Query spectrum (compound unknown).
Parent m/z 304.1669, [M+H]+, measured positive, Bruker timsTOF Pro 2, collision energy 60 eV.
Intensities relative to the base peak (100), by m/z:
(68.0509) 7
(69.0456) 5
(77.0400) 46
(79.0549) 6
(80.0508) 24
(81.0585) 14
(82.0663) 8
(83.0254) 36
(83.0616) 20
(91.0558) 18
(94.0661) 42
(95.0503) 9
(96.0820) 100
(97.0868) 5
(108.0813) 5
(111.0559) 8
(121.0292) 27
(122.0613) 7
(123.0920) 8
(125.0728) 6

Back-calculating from [M+H]+, 304.1669 - 1.0073 yields a neutral mass of 303.1596 Da.
10 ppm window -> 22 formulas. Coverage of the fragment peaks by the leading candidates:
C9H21N9OS +2.1 ppm, 99%
C16H21N3O3 +4.4 ppm, 99%
C11H22ClN7O +7.2 ppm, 99%
C11H19F2N7O -7.6 ppm, 99%
Rather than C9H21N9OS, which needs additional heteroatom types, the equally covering C16H21N3O3 is selected (+4.4 ppm, RDBE 8).
Here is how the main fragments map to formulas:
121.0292 C7H5O2+, loss of C9H17N3O
96.0820 C6H10N+, loss of C10H12N2O3
94.0661 C6H8N+, loss of C10H14N2O3
91.0558 C7H7+, loss of C9H15N3O3
83.0616 C4H7N2+, loss of C12H15NO3
83.0254 C3H3N2O+, loss of C13H19NO2
81.0585 C5H7N+, loss of C11H15N2O3
80.0508 C5H6N+, loss of C11H16N2O3
77.0400 C6H5+, loss of C10H17N3O3; phenyl
Candidate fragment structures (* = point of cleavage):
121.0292 *Oc1ccccc1OC
96.0820 *CCN1CCC(*)C1
94.0661 *CCN1CCC(*)C1
83.0254 *c1nc(C)no1
Top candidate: 5-{1-[2-(2-methoxyphenoxy)ethyl]pyrrolidin-3-yl}-3-methyl-1,2,4-oxadiazole, C16H21N3O3, SMILES COc1ccccc1OCCN1CCC(c2nc(C)no2)C1
